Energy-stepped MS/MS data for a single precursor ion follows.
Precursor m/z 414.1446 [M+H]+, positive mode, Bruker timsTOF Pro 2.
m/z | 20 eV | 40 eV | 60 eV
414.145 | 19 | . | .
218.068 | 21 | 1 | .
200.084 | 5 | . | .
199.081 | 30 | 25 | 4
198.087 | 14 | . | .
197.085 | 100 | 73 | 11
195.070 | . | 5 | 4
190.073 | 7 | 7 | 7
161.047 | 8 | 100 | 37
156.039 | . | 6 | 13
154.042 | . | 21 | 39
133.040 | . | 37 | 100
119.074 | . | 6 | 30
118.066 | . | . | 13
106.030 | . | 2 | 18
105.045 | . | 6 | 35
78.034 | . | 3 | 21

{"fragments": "218.068 C9H8N5O2+, 197.085 C10H14ClN2+, 161.047 C7H5N4O+, 154.042 C8H9ClN+, 119.074 C8H9N+, 118.066 C8H8N+, 106.030 C6H4NO+, 105.045 C6H5N2+", "formula": "C19H20ClN7O2", "smiles": "Cn1nnc2cc(C(=O)NCC(=O)N3CCN(c4ccc(Cl)cc4)CC3)cnc21"}
